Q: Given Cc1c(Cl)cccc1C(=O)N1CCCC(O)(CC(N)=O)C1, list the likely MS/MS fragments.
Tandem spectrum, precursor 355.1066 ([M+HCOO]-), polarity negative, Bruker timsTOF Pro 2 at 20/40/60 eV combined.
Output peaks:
Mass = 309.1012,250.0642,124.0402
RA = 0.208,1.000,0.026
assignment = C15H18ClN2O3-,C13H13ClNO2-,C6H6NO2-
CCS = 178.3
